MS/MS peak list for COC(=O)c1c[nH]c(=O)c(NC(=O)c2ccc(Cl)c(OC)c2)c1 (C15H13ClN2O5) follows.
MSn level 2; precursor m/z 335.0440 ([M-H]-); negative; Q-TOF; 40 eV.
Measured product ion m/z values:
335.0447:9[C15H12ClN2O5-] 320.0230:5[C14H9ClN2O5-] 319.0136:17[C14H8ClN2O5-] 303.0193:82[C14H8ClN2O4-] 302.0100:3[C14H7ClN2O4-] 286.9867:10[C13H4ClN2O4-] 276.0112:38 275.0231:10[C13H8ClN2O3-] 267.0413:4[C14H7N2O4-] 249.0208:3 244.0051:6 225.0301:3[C12H5N2O3-] 218.0017:15 193.0262:100[C8H5N2O4-] 166.0379:36[C7H6N2O3-] 165.0306:6[C7H5N2O3-] 151.0141:10[C6H3N2O3-] 134.0119:23[C6H2N2O2-] 125.9873:7[C6H3ClO-] 107.0253:4[C5H3N2O-]
CCS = 181.8
